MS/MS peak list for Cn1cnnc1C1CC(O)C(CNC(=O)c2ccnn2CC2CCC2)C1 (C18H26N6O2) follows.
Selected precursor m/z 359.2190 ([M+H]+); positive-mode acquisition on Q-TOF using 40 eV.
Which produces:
mz,intensity,formula
273.146,9,C13H17N6O+
255.136,4,C13H15N6+
197.140,3,C9H17N4O+
180.126,6,
179.129,38,C9H15N4+
172.087,3,C10H10N3+
163.087,6,C9H11N2O+
162.103,100,C9H12N3+
160.088,2,C9H10N3+
150.103,4,C8H12N3+
147.079,6,
97.040,4,C4H5N2O+
95.025,13,C4H3N2O+
84.056,6,C3H6N3+
79.055,2,C6H7+
